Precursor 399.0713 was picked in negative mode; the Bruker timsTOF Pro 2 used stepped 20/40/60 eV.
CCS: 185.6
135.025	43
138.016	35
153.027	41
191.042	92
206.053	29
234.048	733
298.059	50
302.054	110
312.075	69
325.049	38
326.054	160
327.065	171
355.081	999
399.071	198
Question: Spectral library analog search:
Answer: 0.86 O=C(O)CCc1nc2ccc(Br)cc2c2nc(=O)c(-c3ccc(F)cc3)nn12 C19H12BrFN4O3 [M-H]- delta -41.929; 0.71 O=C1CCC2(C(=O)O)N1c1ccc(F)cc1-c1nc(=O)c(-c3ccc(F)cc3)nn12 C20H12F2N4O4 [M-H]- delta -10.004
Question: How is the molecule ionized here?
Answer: [M-H]-
Question: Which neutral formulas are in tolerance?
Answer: C19H11F3N4O3 (+0.6 ppm), C12H17ClF3N6O2P (-1.4 ppm), C11H18FN4O9P (-2.4 ppm), C16H18ClF5N2S (-3.4 ppm), C11H20F3O10P (+9.9 ppm); 230 CHNOPSFCl formulas within 10 ppm
Question: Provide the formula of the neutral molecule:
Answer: C19H11F3N4O3
Question: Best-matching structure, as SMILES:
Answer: O=C(O)CCc1nc2cc(F)c(F)cc2c2nc(=O)c(-c3ccc(F)cc3)nn12
